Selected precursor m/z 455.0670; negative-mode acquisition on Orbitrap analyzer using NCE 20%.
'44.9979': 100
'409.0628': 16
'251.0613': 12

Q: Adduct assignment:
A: [M+HCOO]-
Q: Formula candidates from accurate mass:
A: C17H16F2N4O2S2 (+1.3 ppm), C20H15F4O3P (-1.7 ppm), C16H13ClF2N6O3 (-4.3 ppm); 129 CHNOPSFCl formulas within 5 ppm
Q: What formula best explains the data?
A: C17H16F2N4O2S2
Q: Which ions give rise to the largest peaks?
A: 409.0628 C17H15F2N4O2S2-
Q: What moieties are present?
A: sulfonamide; thioether; benzene ring; pyridine; pyrrolidine; aryl fluoride
Q: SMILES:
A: O=S(=O)(c1cccn2c(SCc3cc(F)cc(F)c3)nnc12)N1CCCC1
Q: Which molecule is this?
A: 1-[(3-{[(3,5-DIFLUOROPHENYL)METHYL]SULFANYL}-[1,2,4]TRIAZOLO[4,3-A]PYRIDIN-8-YL)SULFONYL]PYRROLIDINE
